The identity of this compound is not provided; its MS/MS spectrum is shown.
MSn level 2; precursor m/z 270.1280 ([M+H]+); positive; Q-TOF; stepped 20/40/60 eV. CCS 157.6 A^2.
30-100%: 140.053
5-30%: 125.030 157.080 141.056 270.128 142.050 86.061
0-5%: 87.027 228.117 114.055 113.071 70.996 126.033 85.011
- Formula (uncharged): C12H19N3O2S
- Elucidated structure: O=C(NC(C)c1nc(CC)cs1)C(C)NC(C)=O
- Can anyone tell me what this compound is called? 2-acetamido-N-[1-(4-ethyl-1,3-thiazol-2-yl)ethyl]propanamide
